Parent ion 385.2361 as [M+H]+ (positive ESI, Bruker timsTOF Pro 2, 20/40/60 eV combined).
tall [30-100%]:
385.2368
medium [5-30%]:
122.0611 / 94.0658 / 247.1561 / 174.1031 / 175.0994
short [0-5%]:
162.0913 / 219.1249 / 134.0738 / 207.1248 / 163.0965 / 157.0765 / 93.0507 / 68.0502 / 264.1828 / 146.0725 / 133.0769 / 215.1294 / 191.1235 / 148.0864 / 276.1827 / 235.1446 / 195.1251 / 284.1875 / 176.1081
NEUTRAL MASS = 384.2274
CANDIDATE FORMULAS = C20H28N6O2 (+3.8 ppm), C16H33FN2O7 (+4.3 ppm), C12H27F3N10O (-8.6 ppm), C16H37ClN4O2S (-9.8 ppm), C13H33N6O5P (+9.9 ppm); 54 CHNOPSFCl formulas within 10 ppm
FORMULA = C20H28N6O2
PRECURSOR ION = C20H29N6O2+
GROUPS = amide, secondary amine, pyrrolidine, pyrimidine
SMILES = Cc1nc(C(=O)N(C)C)nc(N2CCC(NCc3cc(C4CC4)no3)C2)c1C
